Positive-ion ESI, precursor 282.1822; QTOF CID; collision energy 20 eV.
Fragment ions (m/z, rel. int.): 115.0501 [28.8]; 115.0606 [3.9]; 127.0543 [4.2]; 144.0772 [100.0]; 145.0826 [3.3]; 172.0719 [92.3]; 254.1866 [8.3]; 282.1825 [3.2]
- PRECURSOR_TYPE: [M+H]+
- Formulas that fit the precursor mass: C14H23N3O3 (+3.5 ppm), C12H20FN7 (-5.3 ppm), C9H21F2N7O (-9.4 ppm); 12 CHNOPSFCl formulas within 10 ppm
- Best-fit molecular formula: C14H23N3O3
- Determine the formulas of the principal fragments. 254.1866 C13H24N3O2+, 172.0719 C6H10N3O3+, 144.0772 C5H10N3O2+, 115.0501 C4H7N2O2+
- What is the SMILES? CC1CCCC(NC(=O)C(=O)N2CCNC(=O)C2)CC1
